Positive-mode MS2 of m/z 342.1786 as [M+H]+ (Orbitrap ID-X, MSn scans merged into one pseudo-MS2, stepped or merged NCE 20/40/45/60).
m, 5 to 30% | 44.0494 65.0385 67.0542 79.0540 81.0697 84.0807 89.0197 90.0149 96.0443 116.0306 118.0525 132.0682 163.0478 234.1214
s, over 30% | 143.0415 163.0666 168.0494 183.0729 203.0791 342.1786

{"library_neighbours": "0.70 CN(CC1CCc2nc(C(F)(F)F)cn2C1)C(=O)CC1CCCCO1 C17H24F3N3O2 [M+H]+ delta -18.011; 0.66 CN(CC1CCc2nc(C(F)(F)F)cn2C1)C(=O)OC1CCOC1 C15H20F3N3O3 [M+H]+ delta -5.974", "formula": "C17H22F3N3O", "name": "N-methyl-N-{[2-(trifluoromethyl)-5H,6H,7H,8H-imidazo[1,2-a]pyridin-6-yl]methyl}hept-6-ynamide", "smiles": "C#CCCCCC(=O)N(C)CC1CCc2nc(C(F)(F)F)cn2C1"}
